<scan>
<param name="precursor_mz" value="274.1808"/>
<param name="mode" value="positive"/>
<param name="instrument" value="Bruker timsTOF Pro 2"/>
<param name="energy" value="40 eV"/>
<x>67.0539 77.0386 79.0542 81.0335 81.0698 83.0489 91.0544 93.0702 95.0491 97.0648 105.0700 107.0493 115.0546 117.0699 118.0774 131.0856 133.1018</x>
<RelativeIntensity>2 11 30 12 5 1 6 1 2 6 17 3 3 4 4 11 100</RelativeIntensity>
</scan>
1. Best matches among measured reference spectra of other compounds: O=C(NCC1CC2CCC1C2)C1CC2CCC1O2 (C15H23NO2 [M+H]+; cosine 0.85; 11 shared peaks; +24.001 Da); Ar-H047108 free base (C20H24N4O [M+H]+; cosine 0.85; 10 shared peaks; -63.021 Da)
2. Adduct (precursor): [M+H]+
3. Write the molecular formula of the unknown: C17H23NO2
4. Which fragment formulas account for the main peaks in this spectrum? 133.1018 C10H13+; 105.0700 C8H9+; 79.0542 C6H7+
5. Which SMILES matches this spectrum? Cc1cc(C)cc(CCNC(=O)C2CC3CCC2O3)c1
